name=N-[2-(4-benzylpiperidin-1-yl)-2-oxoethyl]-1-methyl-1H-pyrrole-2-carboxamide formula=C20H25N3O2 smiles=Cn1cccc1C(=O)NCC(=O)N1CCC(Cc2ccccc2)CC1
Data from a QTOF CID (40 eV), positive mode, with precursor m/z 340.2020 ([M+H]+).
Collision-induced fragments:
weak [below 5%] at m/z 80.0500 [C5H6N+]	101.0350 [C3H5N2O2+]	131.0860 [C10H11+]	259.1450 [C15H19N2O2+].
medium [5-30%] at m/z 91.0548 [C7H7+]	117.0702 [C9H9+].
strong [above 30% of base peak] at m/z 108.0449 [C6H6NO+]	176.1439 [C12H18N+].
Collision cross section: 191.4
